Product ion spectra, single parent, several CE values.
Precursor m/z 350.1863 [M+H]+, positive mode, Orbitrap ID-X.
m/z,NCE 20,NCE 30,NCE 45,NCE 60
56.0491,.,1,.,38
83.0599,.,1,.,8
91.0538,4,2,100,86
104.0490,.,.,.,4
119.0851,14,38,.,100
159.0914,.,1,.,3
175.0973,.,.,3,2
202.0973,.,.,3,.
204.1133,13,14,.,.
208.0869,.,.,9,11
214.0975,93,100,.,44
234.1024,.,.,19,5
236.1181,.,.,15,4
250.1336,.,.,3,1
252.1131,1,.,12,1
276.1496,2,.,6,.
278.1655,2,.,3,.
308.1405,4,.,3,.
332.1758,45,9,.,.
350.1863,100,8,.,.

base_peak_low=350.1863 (C21H24N3O2+); base_peak_high=119.0851 (C9H11+)
{"formula": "C21H23N3O2", "smiles": "C(C)(C)(C(=O)Nc1c(C)n(C)n(-c2ccccc2)c1=O)c1ccccc1"}
